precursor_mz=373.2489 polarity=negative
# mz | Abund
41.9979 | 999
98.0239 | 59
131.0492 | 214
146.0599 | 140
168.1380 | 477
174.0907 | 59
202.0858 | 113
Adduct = [M-H]-
Formula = C22H34N2O3
Diagnostic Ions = 41.9979 = cyanate
Smiles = CC(CO)NC(=O)C(Cc1ccccc1)NC(=O)C1CCC(C(C)C)CC1
Instrument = Orbitrap ID-X
Collision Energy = NCE 60
